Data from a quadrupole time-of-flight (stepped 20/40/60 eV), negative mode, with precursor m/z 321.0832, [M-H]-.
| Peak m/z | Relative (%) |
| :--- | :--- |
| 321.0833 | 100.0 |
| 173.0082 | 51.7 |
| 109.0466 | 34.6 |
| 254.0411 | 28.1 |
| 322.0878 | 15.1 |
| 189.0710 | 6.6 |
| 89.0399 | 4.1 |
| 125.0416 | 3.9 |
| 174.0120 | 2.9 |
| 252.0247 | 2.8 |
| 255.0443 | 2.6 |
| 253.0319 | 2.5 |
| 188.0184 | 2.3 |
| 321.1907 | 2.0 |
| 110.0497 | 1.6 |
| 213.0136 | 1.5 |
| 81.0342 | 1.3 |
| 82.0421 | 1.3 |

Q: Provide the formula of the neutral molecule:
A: C14H15FN4O2S
Q: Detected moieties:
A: aniline nitrogen; nitrile; sulfonamide; benzene ring; pyrazole; aryl fluoride
Q: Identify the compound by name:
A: N-[1-(3-cyanopropyl)-1H-pyrazol-3-yl]-3-fluoro-5-methylbenzene-1-sulfonamide
Q: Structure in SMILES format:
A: Cc1cc(F)cc(S(=O)(=O)Nc2ccn(CCCC#N)n2)c1
